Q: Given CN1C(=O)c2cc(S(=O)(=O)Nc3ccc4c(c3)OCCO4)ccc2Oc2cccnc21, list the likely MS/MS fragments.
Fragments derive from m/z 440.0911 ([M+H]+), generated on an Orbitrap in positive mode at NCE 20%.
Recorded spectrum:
150.0549,32 [C8H8NO2+]
151.0627,100 [C8H9NO2+]
258.0712,5
440.0920,38 [C21H18N3O6S+]
